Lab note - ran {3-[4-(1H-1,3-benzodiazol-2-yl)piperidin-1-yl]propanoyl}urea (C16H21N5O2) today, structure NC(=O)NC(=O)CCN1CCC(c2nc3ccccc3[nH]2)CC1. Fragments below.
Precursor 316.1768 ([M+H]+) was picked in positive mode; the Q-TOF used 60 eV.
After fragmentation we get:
96.0819 100
94.0664 17
156.0690 13
171.0926 13
185.1085 13
169.0773 10
157.0762 9
119.0614 8
145.0769 7
81.0584 6
80.0508 6
170.0842 6
179.0824 5
131.0613 5
183.0921 4
